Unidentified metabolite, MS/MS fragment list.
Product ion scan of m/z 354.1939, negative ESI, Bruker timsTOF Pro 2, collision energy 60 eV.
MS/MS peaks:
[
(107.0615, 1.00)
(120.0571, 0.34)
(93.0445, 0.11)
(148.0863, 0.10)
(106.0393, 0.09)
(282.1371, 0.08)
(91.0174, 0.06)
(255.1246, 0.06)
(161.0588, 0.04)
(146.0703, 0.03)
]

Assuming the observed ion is [M-H]-, M is 354.1939 + 1.0073 = 355.2012 Da.
Elemental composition C19H25N5O2 (+1.0 ppm, RDBE 10), picked from 33 formulas within 10 ppm.
Here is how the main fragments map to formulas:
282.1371 C15H16N5O-, loss of C4H8O
255.1246 C14H15N4O-, loss of C5H9NO
148.0863 C8H10N3-, loss of C11H14N2O2
120.0571 C6H6N3-, loss of C13H18N2O2
107.0615 C6H7N2-, loss of C13H17N3O2
106.0393 C5H4N3-, loss of C14H20N2O2
93.0445 C5H5N2-, loss of C14H19N3O2
Assign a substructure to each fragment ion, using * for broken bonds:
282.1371 *Cc1c(C(=O)N2CCc3c(ncn3C3CCC3)C2)n[nH]c1*
120.0571 *N1CCc2c(ncn2*)C1
The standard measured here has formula C19H25N5O2 and structure CC1Cc2c(C(=O)N3CCc4c(ncn4C4CCC4)C3)n[nH]c2C(C)O1.
